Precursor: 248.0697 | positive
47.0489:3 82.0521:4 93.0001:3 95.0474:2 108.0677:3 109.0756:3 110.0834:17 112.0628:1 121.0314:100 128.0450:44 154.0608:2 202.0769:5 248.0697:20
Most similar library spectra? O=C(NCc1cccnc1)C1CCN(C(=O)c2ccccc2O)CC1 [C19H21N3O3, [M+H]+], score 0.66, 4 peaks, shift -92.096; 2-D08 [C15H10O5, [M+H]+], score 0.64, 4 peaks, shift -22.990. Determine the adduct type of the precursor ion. [M+H]+. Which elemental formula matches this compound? C8H13N3O4S. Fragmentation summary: 202.0769 C8H14N2O2S+, 128.0450 C4H6N3O2+, 121.0314 C4H9O2S+, 110.0834 C6H10N2+, 82.0521 C4H6N2+. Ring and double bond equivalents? 4. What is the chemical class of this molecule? Azoles / Imidazoles. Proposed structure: c1(C)ncc([N+](=O)[O-])n1CCS(=O)(=O)CC. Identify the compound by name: tinidazole. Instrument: Orbitrap ID-X. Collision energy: 30% (normalized).
